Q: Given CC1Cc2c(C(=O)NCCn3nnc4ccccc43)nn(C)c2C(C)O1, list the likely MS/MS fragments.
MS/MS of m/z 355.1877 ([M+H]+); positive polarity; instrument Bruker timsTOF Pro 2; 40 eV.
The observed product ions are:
192.114	100	C10H14N3O+
236.140	95	C12H18N3O2+
193.097	45	C10H13N2O2+
148.087	25	C8H10N3+
149.072	22	C8H9N2O+
240.114	6
CCS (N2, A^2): 184.0
